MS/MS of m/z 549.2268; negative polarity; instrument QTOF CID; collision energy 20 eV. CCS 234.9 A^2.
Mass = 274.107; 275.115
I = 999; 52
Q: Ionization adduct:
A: [2M-H]-
Q: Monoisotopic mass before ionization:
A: 275.1158
Q: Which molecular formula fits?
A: C15H17NO4
